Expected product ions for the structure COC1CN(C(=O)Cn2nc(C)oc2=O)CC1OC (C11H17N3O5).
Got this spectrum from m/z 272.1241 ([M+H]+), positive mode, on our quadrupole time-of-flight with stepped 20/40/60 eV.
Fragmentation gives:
84.0448 9 / 98.0606 7 / 100.0399 29 / 100.0764 16 / 112.0762 10 / 113.0348 10 / 132.1020 13 / 144.1021 9 / 185.0925 19 / 187.1087 19 / 200.1402 9 / 208.0722 25 / 213.0882 14 / 228.1350 40 / 240.0982 7 / 272.1252 100
CCS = 157.5
